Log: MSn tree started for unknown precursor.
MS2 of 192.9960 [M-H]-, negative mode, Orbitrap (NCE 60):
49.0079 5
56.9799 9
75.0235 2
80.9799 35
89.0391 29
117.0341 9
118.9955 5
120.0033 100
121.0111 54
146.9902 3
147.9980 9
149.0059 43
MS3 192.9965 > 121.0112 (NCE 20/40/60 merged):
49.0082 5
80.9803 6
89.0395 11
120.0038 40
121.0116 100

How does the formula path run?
C9H5O3S- -(C2O3)-> C7H5S-
{"formula": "C9H6O3S", "smiles": "O=C(O)c1cc(O)c2sccc2c1"}
